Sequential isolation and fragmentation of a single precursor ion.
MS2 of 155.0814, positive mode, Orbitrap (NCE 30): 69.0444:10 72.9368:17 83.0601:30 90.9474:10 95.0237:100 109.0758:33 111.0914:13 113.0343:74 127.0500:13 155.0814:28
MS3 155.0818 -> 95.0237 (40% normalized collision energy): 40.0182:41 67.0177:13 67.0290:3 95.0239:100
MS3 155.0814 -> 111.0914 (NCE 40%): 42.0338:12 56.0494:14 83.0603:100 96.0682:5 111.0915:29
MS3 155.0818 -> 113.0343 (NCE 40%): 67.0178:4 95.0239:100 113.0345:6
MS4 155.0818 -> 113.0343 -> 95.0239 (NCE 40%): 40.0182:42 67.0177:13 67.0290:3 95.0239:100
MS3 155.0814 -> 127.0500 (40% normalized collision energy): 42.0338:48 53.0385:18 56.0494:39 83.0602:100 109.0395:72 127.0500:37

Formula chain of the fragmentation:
C7H11N2O2+ -(C3H8O)-> C4H3N2O+
C7H11N2O2+ -(CO2)-> C6H11N2+
C7H11N2O2+ -(C3H6)-> C4H5N2O2+ -(H2O)-> C4H3N2O+
C7H11N2O2+ -(C2H4)-> C5H7N2O2+
So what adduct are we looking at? [M+H]+
Molecular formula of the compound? C7H10N2O2
Structure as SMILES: CC(C)n1nccc1C(=O)O
